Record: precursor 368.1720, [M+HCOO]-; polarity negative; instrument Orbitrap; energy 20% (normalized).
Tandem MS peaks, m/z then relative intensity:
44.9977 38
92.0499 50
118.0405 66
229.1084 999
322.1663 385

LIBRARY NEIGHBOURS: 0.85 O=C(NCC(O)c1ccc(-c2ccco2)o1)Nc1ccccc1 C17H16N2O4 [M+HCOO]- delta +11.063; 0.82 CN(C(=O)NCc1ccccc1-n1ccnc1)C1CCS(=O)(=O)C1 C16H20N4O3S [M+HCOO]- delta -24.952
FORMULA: C18H21N5O
FRAGMENTS: 322.1663 C18H20N5O-, 229.1084 C12H13N4O-, 118.0405 C6H4N3-, 92.0499 C6H6N-
RDBE: 11
SMILES: CC(C)CC(NC(=O)Nc1ccccc1)c1nnc2ccccn12
